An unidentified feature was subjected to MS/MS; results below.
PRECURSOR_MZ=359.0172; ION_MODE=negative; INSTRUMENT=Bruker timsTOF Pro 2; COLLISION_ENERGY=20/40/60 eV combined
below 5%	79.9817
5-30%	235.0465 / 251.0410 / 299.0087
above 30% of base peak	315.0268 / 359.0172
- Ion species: [M-H]-
- Neutral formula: C16H12N2O4S2
- Output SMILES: NS(=O)(=O)c1ccc(-c2csc(-c3cccc(C(=O)O)c3)n2)cc1
